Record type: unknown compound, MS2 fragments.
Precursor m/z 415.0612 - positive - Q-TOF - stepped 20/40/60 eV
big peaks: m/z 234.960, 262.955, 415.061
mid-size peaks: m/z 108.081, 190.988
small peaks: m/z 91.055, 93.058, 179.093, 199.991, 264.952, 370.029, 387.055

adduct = [M+H]+
neutral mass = 414.0529
fragments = 262.955 C10H3ClF3OS+, 234.960 C9H3ClF3S+, 179.093 C8H11N4O+
formula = C17H14ClF3N4OS
rdbe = 11
smiles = O=C(c1sc2cc(C(F)(F)F)ccc2c1Cl)N1CCCC(c2c[nH]nn2)C1
